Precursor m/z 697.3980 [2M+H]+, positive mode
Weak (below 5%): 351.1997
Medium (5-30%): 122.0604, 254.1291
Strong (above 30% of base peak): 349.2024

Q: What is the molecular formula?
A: C21H24N4O
Q: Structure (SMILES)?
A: Cc1ccc(C(=O)N2CCc3c(ncn3CCc3ccccc3)C2)n1C
Q: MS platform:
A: Bruker timsTOF Pro 2
Q: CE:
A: 20/40/60 eV combined
